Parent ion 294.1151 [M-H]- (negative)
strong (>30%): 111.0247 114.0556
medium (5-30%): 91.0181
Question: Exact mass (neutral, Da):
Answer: 295.1220
Question: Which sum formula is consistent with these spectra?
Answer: C15H18FNO4
Question: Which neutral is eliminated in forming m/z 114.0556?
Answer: C10H9FO2
Question: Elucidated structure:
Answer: O=C(O)C1CCCN1C(=O)CCCOc1ccccc1F
Question: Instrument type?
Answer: Bruker timsTOF Pro 2
Question: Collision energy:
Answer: 60 eV
Question: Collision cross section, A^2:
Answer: 246.7
